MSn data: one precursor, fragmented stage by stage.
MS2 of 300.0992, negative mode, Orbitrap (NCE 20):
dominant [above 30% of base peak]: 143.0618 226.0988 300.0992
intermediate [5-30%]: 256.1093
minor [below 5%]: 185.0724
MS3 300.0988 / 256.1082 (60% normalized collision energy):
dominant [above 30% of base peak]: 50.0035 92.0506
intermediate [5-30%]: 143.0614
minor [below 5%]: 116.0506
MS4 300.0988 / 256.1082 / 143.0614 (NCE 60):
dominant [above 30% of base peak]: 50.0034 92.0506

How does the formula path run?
C15H14N3O4-, minus CO2 gives C14H14N3O2-, minus C5H7NO2 gives C9H7N2-
1. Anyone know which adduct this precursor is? [M-H]-
2. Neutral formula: C15H15N3O4
3. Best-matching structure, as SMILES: O=C(NC1(C(=O)O)CCOC1)c1ccn(-c2ccccc2)n1
